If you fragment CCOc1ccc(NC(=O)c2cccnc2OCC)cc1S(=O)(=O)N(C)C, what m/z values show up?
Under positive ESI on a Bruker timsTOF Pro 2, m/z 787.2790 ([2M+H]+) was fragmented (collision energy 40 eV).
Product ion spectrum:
strong (>30%): 366.112 [C16H20N3O5S+] 394.143 [C18H24N3O5S+]
medium (5-30%): 122.023 [C6H4NO2+] 150.055 [C8H8NO2+] 245.095 [C10H17N2O3S+] 257.094
weak (<5%): 239.082 [C14H11N2O2+] 285.125 [C16H17N2O3+]
CCS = 263.1
